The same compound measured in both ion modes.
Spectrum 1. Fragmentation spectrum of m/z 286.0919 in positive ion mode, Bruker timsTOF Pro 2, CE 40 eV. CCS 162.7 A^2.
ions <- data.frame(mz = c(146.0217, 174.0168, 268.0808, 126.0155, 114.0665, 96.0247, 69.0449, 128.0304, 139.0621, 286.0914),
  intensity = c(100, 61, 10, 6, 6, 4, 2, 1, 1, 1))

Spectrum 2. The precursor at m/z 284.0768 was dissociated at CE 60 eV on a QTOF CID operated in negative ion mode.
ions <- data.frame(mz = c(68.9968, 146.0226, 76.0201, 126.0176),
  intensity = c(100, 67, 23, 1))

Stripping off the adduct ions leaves 285.0846 from 286.0919 as [M+H]+, 285.0841 from 284.0768 as [M-H]-.
1. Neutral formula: C11H10F3N5O
2. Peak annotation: from the [M-H]- precursor, 146.0226 C6H3F3N-, 68.9968 CF3-
3. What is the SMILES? Cc1nc(NC(=O)c2ccc(C(F)(F)F)nc2)n(C)n1
